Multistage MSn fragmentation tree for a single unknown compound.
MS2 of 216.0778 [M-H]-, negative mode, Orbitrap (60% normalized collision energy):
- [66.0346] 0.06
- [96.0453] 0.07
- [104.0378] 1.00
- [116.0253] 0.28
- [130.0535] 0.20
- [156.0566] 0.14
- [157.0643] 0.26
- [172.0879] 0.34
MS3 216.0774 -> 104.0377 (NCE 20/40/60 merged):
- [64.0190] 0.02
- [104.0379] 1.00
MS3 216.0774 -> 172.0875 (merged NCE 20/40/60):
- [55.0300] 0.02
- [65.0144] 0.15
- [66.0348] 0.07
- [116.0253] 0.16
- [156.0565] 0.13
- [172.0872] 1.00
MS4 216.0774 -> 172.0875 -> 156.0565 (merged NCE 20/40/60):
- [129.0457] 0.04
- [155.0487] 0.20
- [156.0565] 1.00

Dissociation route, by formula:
C11H10N3O2- -(CO2)-> C10H10N3- -(CH4)-> C9H6N3-
Q: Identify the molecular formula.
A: C11H11N3O2
Q: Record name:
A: 6-cyclopropyl-1-methyl-1H-pyrazolo[3,4-b]pyridine-4-carboxylic acid
Q: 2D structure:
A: C1(c2cc(C(=O)O)c3cnn(C)c3n2)CC1
